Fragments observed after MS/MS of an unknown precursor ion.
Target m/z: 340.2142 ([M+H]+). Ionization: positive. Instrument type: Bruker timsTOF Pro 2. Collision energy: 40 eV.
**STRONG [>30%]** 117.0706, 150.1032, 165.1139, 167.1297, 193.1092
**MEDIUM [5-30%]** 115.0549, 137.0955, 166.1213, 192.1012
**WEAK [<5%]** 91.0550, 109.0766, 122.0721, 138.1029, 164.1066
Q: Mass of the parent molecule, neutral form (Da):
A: 339.2059
Q: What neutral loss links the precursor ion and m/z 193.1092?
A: C10H13N
Q: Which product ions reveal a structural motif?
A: 91.0550 = benzyl/tropylium
Q: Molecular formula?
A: C19H25N5O
Q: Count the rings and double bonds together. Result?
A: 10
Q: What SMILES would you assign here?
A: Cc1cc(CNC(=O)N(C)C2CCc3ccccc32)nc(N(C)C)n1
